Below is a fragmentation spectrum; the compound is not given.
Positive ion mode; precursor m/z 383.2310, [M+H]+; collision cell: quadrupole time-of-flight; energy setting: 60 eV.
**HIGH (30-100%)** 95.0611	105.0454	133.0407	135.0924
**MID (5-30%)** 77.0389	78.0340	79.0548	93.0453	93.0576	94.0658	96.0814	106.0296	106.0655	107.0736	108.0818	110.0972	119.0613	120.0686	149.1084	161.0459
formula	C19H26N8O
groups	amide; tertiary amine; pyridine; piperidine; pyrazole
smiles	CN(CC1CCCN(C)C1c1cnn(C)c1)C(=O)c1cnc2c(c1)nnn2C
